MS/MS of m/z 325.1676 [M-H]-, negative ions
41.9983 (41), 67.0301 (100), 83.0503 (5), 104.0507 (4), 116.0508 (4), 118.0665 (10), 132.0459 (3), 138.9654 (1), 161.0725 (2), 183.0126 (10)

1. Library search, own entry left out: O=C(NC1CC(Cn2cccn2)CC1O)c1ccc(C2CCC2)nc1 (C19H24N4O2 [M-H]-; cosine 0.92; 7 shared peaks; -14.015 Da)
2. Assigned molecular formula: C18H22N4O2
3. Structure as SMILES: O=C(NC1CC(Cn2cccn2)CC1O)c1ccnc2c1CCC2
4. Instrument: Orbitrap ID-X
5. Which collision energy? NCE 60
